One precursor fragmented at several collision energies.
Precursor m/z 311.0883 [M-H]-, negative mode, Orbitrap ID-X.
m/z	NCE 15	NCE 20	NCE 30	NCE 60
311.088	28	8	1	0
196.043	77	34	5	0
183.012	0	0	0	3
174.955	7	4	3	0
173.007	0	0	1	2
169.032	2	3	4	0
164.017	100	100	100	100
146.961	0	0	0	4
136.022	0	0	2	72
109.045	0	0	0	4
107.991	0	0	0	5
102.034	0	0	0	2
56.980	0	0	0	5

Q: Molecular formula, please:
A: C14H20N2O2S2
Q: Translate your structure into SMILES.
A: C(=S)(NCCCC)Nc1sc2c(c1C(=O)OC)CCC2
